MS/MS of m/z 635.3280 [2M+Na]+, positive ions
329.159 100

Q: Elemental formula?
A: C15H22N4O3
Q: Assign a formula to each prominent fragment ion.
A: 329.159 C15H22N4NaO3+
Q: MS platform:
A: Bruker timsTOF Pro 2
Q: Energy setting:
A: 20/40/60 eV combined
Q: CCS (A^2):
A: 264.5
